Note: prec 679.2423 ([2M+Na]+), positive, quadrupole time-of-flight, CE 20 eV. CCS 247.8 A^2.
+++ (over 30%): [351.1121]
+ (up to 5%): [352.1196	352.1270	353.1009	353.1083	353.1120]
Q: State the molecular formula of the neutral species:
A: C15H21FN2O3S
